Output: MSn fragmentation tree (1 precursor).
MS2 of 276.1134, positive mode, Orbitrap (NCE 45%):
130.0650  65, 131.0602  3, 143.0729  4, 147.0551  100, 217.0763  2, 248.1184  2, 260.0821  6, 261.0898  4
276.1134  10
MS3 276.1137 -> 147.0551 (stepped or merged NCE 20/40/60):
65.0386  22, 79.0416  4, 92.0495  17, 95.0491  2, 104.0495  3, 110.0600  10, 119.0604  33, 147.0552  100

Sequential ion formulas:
C17H14N3O+ -(C9H7N)-> C8H7N2O+
Which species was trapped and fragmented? [M+H]+. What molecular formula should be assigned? C17H13N3O. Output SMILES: Cn1cc(C=C2C(=O)Nc3cccnc32)c2ccccc21.
